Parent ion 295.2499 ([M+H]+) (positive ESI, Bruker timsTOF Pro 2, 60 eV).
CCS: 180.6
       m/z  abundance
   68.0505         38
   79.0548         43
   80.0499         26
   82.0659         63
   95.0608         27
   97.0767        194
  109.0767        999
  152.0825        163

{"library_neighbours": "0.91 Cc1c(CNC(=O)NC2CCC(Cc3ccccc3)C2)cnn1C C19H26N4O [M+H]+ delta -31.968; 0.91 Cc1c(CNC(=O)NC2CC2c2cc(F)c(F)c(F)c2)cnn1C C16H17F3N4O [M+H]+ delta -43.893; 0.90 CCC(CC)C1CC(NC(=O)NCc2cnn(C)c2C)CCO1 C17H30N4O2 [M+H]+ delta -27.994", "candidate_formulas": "C13H31FN4O2 (-1.6 ppm), C16H30N4O (+2.2 ppm), C9H27FN10 (+7.5 ppm)", "formula": "C16H30N4O", "smiles": "Cc1n[nH]c(C)c1CNC(=O)N(CC(C)C)CC(C)(C)C"}
